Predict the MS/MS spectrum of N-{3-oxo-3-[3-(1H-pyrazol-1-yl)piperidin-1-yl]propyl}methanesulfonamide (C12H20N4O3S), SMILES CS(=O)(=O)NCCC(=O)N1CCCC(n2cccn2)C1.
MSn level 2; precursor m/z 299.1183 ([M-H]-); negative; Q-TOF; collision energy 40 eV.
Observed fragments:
65.0139	3	C3HN2-
67.0300	100	C3H3N2-
78.9865	4	CH3O2S-
93.9968	14	CH4NO2S-
123.0918	9	C7H11N2-
192.1146	4	C10H14N3O-
